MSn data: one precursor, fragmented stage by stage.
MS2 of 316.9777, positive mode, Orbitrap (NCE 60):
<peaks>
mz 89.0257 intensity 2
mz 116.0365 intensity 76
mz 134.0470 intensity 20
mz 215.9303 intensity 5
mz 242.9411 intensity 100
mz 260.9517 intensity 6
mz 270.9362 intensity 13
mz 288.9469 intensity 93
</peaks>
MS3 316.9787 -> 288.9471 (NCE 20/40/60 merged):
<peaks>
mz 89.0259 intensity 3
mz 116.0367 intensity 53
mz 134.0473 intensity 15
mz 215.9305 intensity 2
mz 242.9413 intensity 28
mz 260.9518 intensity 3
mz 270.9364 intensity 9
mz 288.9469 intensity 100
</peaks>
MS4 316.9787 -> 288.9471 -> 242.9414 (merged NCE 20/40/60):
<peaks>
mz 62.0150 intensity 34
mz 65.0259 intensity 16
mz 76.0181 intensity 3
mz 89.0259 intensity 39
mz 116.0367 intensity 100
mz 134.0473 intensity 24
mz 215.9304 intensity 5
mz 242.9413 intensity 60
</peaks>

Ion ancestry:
C10H10IN2O2+ -(C2H4)-> C8H6IN2O2+ -(CH2O2)-> C7H4IN2+
Question: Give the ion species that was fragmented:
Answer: [M+H]+
Question: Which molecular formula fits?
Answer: C10H9IN2O2
Question: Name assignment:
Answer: ethyl 3-iodoimidazo[1,2-a]pyridine-8-carboxylate
Question: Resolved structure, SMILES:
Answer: CCOC(=O)c1cccn2c(I)cnc12
